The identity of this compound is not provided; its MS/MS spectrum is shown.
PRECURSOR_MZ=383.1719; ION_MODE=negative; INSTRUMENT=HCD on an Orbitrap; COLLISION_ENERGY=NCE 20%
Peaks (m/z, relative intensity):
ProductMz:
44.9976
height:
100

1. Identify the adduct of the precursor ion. [M+HCOO]-
2. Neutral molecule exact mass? 338.1743
3. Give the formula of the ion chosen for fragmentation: C20H23N4O4-
4. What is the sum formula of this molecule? C19H22N4O2
5. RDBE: 11
6. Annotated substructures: amide; aniline nitrogen; urea; benzene ring
7. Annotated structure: CN1CCN(C(=O)c2ccc(CNC(N)=O)cc2)Cc2ccccc21
